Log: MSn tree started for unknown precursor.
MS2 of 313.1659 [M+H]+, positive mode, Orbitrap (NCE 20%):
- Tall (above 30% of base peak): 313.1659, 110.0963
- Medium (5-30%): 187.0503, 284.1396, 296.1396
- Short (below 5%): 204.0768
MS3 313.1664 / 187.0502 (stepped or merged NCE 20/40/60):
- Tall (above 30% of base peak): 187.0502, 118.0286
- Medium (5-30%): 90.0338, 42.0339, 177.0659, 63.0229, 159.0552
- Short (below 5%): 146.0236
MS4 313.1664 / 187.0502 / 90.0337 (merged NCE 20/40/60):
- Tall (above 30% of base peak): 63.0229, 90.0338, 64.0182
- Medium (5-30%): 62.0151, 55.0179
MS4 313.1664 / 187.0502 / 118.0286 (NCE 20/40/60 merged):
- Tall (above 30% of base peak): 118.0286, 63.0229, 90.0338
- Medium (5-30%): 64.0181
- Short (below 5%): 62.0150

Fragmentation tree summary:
C17H21N4O2+, minus C7H14N2 gives C10H7N2O2+, minus C4H3NO2 gives C6H4N+
1. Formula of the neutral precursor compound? C17H20N4O2
2. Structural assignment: Cc1nc2cc(C(=O)NC3CCNC34CCC4)ccc2c(=O)[nH]1
